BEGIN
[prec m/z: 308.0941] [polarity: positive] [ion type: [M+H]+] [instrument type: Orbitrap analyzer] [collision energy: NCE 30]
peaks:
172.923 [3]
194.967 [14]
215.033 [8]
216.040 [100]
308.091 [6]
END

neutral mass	307.0865
candidate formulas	C16H18FNS2 (+1.2 ppm), C12H19Cl2N3O2 (+4.5 ppm), C13H16F3NO2S (+4.7 ppm); 24 CHNOPSFCl formulas within 5 ppm
formula	C16H18FNS2
fragments	216.040 C13H9FS+, 215.033 C13H8FS+
rdbe	8
smiles	CSc1ccc(Sc2ccc(F)cc2CN(C)C)cc1
